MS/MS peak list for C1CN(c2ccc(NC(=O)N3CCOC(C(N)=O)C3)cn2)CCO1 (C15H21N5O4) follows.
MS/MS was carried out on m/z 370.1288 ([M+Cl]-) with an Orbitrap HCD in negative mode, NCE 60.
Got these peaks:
major (above 30% of base peak): 41.998 72.009 74.025 129.067 173.096
